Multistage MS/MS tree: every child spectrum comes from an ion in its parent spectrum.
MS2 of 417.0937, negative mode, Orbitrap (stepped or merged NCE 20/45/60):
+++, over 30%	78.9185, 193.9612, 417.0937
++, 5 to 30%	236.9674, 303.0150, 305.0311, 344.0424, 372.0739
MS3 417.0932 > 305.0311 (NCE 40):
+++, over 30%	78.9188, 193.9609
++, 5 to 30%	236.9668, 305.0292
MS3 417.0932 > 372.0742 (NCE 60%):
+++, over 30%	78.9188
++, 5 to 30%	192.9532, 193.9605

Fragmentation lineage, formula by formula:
C19H22BrN4O2- -(C5H8N2O)-> C14H14BrN2O-
C19H22BrN4O2- -(CH3NO)-> C18H19BrN3O-
1. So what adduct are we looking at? [M-H]-
2. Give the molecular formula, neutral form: C19H23BrN4O2
3. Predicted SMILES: NC(=O)C1CCCN1C1CCN(C(=O)c2cc3c(Br)cccc3[nH]2)CC1
